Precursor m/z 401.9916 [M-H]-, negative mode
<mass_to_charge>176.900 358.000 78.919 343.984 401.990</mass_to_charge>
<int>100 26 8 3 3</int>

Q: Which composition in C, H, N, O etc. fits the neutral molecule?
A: C17H14BrN3O2S
Q: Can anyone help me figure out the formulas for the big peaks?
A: 358.000 C16H13BrN3S-; 176.900 C2BrN3S-; 78.919 Br-
Q: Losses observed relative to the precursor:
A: CO2 (carbon dioxide) to 358.000
Q: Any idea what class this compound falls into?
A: Triazoles
Q: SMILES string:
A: O=C(O)CSc1nnc(Br)n1-c1ccc(C2CC2)c2ccccc12
Q: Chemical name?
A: Lesinurad
Q: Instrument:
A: Orbitrap ID-X
Q: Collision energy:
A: NCE 15%
